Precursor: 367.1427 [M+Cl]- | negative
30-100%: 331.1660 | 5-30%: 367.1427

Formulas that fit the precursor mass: C18H24N2O4 (-0.9 ppm), C18H30ClFS (-2.3 ppm), C11H24N8O2S (-3.0 ppm), C15H25FN2O5 (-4.4 ppm), C19H20N6 (-5.0 ppm); 21 CHNOPSFCl formulas within 5 ppm. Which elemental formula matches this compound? C18H24N2O4. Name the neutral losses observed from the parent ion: ClH (hydrogen chloride) to 331.1660. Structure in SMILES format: COC(=O)c1ccc(NC(=O)CNC(=O)C2CCCCC2)c(C)c1. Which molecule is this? Methyl 4-(2-(cyclohexanecarboxamido)acetamido)-3-methylbenzoate. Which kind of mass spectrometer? Orbitrap ID-X. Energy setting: 15% (normalized).
